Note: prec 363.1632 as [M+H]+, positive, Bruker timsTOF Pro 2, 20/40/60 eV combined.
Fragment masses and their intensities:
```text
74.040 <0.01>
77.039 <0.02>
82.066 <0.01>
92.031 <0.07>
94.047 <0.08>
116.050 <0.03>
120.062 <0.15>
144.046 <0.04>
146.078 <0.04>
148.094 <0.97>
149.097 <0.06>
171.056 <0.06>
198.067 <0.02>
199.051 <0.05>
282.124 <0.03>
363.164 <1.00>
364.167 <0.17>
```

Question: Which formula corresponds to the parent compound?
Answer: C18H20F2N4O2
Question: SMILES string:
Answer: C1CN(CC(F)F)CCC1NC(=O)c1cnc(Oc2ccccc2)cn1
Question: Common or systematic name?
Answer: N-[1-(2,2-difluoroethyl)piperidin-4-yl]-5-phenoxypyrazine-2-carboxamide
